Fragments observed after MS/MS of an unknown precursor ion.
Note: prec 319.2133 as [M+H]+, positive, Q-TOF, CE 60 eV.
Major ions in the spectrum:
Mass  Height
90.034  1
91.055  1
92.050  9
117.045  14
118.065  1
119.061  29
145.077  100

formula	C17H26N4O2
smiles	COC(CNC(=O)NCc1cn2c(C)cccc2n1)C(C)(C)C
